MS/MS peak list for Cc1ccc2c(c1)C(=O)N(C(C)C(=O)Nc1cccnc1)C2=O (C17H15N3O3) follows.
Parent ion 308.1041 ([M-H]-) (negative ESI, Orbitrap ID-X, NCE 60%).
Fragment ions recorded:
**> 30 %** 160.0398 [C9H6NO2-]
**5–30 %** 41.9981 [CNO-],173.0476 [C10H7NO2-]
